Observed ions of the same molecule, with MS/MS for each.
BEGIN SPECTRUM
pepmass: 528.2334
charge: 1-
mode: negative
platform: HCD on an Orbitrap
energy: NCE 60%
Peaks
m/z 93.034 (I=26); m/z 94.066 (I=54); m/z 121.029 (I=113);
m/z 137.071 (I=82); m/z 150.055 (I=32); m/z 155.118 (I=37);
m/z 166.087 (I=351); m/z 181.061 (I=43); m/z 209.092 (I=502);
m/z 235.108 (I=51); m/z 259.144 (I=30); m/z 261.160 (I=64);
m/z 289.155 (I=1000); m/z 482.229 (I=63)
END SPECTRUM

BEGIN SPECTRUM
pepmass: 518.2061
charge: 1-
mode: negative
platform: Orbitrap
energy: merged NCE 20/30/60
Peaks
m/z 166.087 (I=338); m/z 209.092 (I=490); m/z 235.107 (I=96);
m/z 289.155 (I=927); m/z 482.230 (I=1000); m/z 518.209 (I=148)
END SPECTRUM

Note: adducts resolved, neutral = 483.2352 from 528.2334 as [M+HCOO]-; 483.2367 from 518.2061 as [M+Cl]-.
formula	C26H33N3O6
fragments	from the [M+Cl]- precursor, 482.230 C26H32N3O6-; 289.155 C16H21N2O3-; 209.092 C10H13N2O3-; 166.087 C9H12NO2-
smiles	CCOC(=O)c1c(C)[nH]c(C(=O)N2CCC(C(C)C(=O)NCc3ccc4c(c3)OCO4)CC2)c1C
